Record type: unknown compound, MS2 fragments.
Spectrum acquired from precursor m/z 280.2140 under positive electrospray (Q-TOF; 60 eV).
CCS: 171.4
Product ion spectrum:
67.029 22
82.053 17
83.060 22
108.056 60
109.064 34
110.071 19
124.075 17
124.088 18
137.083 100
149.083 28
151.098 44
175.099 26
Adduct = [M+H]+
Formula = C14H25N5O
Name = 4-[3-ethyl-4-(2-methoxyethyl)piperazin-1-yl]-6-methylpyrimidin-2-amine
Smiles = CCC1CN(c2cc(C)nc(N)n2)CCN1CCOC
